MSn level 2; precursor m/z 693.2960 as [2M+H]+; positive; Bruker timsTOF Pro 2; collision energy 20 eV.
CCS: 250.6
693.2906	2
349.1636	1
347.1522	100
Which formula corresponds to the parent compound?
C17H19FN4O3
